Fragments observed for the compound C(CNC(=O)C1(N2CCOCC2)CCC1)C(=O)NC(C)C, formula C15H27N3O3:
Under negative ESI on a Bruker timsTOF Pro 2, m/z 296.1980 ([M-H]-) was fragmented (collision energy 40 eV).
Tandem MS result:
296.199  126 = C15H26N3O3-
183.117  59
183.112  62
112.077  36 = C6H10NO-
110.062  1000 = C6H8NO-
104.051  55 = C7H6N-
CCS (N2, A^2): 173.3
